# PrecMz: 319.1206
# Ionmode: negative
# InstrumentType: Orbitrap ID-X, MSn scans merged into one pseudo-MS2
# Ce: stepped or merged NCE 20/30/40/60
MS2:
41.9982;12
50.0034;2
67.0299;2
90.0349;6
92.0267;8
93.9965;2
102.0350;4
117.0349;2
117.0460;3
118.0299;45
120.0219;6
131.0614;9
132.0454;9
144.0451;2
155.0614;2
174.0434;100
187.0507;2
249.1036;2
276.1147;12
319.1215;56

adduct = [M-H]-
candidate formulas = C11H16N10S (-0.4 ppm), C18H16N4O2 (+1.7 ppm), C12H23F3O4S (+3.0 ppm); 27 CHNOPSFCl formulas within 5 ppm
formula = C18H16N4O2
diagnostic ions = 41.9982 = cyanate
smiles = O=C(Cc1noc2ccccc12)NCc1nc2ccccc2n1C
